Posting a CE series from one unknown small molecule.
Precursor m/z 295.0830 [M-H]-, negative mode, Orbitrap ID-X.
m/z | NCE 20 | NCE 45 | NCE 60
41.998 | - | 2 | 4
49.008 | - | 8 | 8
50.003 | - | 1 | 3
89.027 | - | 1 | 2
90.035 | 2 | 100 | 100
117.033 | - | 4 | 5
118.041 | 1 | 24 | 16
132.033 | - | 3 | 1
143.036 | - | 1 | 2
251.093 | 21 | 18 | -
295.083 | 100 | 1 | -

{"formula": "C15H12N4O3", "smiles": "O=C(O)c1cccc(CNC(=O)c2ccc3n[nH]nc3c2)c1"}
